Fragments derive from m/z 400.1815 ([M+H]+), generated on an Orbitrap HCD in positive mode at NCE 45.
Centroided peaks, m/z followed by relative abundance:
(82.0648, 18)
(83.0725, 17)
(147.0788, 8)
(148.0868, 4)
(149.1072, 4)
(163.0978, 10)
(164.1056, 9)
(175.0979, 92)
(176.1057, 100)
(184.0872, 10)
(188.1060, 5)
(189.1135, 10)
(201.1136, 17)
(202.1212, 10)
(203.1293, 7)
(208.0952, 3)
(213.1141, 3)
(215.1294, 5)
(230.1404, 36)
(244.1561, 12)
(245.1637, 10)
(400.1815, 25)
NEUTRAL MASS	399.1729
PRECURSOR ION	C20H26N5O2S+
FRAGMENTS	230.1404 C12H16N5+, 201.1136 C11H13N4+, 176.1057 C9H12N4+, 175.0979 C9H11N4+, 82.0648 C5H8N+
FORMULA	C20H25N5O2S
RDBE	11
GROUPS	sulfonamide; benzene ring; pyrrolidine; pyrazole; pyrimidine
SMILES	Cc1cc(N2CCC(N(C)S(=O)(=O)Cc3ccccc3)C2)n2nc(C)cc2n1
